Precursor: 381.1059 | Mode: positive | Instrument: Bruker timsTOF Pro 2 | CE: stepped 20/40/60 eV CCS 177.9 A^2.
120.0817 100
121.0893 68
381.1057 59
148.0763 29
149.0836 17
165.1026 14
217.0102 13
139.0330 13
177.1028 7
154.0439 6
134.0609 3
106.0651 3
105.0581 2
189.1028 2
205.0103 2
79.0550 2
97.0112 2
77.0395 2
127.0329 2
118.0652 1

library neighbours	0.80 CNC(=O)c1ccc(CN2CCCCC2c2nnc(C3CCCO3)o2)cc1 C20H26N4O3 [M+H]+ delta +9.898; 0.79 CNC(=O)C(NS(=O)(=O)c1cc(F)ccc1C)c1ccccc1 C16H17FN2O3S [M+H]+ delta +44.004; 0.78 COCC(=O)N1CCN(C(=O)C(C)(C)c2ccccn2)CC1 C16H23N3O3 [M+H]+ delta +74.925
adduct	[M+H]+
neutral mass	380.0977
formula	C16H20N4O3S2
fragments	217.0102 C7H9N2O2S2+, 177.1028 C10H13N2O+, 165.1026 C9H13N2O+, 154.0439 C6H8N3S+, 148.0763 C9H10NO+, 139.0330 C6H7N2S+, 121.0893 C8H11N+, 120.0817 C8H10N+
name	N-{5-[3-(dimethylamino)benzoyl]-4H,5H,6H,7H-[1,3]thiazolo[5,4-c]pyridin-2-yl}methanesulfonamide
smiles	C1c2sc(NS(C)(=O)=O)nc2CCN1C(=O)c1cccc(N(C)C)c1
